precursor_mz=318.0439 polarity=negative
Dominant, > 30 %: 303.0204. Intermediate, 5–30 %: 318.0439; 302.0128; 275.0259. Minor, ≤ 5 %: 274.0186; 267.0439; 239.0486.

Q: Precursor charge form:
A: [M-H]-
Q: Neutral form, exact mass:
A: 319.0524
Q: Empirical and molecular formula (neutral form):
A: C15H11ClFN3O2
Q: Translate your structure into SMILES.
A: COc1cc2ncnc(Nc3ccc(F)c(Cl)c3)c2cc1O
Q: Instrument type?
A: Orbitrap ID-X
Q: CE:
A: NCE 30%
